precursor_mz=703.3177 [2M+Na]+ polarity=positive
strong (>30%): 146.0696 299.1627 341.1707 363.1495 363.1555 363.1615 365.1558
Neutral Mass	340.1648
Formula	C17H20N6O2
Fragments	146.0696 C6H9N3Na+
Groups	amide, pyridine, piperidine, pyrazole
Smiles	CC(=O)N1CCCC(c2noc(Cn3ncc4cc(C)cnc43)n2)C1
Instrument	Bruker timsTOF Pro 2
Collision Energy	20/40/60 eV combined
Ccs	244.4
